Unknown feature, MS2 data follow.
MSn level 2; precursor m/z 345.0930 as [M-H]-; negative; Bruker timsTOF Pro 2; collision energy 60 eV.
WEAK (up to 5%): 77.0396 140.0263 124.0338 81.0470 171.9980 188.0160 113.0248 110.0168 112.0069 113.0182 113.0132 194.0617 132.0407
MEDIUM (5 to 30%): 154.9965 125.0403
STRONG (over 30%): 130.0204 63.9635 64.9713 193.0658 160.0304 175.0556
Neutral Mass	346.0999
Formula	C14H19FN2O5S
Rdbe	6
Smiles	C1CN(C)CC(CNS(=O)(=O)c2cc(C(=O)O)cc(F)c2C)O1
